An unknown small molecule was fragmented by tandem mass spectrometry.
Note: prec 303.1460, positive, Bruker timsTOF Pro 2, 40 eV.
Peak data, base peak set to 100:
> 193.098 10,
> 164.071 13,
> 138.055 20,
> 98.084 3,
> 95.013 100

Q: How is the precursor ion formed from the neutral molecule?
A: [M+H]+
Q: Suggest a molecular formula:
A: C15H18N4O3
Q: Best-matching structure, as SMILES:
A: O=C(c1ccoc1)N1CCN(Cc2noc(C3CC3)n2)CC1
